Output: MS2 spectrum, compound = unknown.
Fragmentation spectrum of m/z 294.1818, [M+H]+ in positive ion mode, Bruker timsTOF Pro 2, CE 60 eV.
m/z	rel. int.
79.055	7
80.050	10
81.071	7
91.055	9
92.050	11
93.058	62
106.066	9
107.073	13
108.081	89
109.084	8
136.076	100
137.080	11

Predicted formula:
C15H23N3O3
Compound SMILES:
COCCN(C(=O)NCc1c(C)cc(C)[nH]c1=O)C1CC1
